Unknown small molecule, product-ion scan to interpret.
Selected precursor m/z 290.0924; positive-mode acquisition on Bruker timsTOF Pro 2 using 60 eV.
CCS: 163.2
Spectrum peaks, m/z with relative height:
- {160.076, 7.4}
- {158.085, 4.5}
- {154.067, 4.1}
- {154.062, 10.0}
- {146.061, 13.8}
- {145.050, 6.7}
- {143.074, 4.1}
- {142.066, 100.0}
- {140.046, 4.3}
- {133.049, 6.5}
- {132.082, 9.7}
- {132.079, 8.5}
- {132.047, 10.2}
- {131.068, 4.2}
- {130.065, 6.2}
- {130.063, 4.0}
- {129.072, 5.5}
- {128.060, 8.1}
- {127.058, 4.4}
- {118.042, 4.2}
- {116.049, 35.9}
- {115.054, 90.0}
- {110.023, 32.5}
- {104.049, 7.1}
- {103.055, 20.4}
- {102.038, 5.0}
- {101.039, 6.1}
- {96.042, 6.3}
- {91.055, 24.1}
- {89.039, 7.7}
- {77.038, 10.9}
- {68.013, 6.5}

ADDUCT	[M+Na]+
FORMULA	C14H18ClNO2
SMILES	O=C(Cc1ccccc1Cl)N1CCCC(CO)C1
